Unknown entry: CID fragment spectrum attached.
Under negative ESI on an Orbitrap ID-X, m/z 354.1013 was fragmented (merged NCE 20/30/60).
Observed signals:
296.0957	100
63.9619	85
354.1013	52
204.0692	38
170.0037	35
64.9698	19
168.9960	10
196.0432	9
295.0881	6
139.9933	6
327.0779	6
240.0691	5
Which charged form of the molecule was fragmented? [M-H]-. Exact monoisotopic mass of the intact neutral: 355.1090. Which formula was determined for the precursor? C16H20NO6S-. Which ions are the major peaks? 296.0957 C14H18NO4S-, 295.0881 C14H17NO4S-, 204.0692 C8H14NO3S-, 196.0432 C9H10NO2S-, 170.0037 C7H6O3S-, 168.9960 C7H5O3S-, 64.9698 HO2S-, 63.9619 O2S-. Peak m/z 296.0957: C14H18NO4S-. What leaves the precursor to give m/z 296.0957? C2H2O2. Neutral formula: C16H21NO6S. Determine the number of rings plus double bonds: 7. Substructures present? carboxylic acid; methoxy; sulfonamide; benzene ring. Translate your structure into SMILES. c1c(C(=O)O)ccc(S(=O)(=O)N(CC2CCOC2)C2CC2)c1OC.
